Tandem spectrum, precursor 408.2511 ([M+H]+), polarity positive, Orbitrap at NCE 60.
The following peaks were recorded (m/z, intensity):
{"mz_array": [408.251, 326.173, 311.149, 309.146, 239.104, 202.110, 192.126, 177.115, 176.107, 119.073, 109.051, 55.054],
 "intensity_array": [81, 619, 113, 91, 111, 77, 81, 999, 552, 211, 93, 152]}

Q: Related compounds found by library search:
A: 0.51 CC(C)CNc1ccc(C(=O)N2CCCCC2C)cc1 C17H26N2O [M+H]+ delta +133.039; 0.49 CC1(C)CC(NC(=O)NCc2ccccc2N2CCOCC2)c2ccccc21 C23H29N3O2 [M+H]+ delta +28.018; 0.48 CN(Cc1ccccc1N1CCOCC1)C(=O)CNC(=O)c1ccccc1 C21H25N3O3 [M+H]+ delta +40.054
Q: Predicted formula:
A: C22H29N7O
Q: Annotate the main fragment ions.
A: 326.173 C16H20N7O+; 177.115 C11H15NO+; 176.107 C11H14NO+; 119.073 C8H9N+; 55.054 C4H7+
Q: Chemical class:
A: Morpholines
Q: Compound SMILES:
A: Cc1cc(N2CCOCC2)ccc1Nc1nc(NC2CCCCC2)c2[nH]cnc2n1
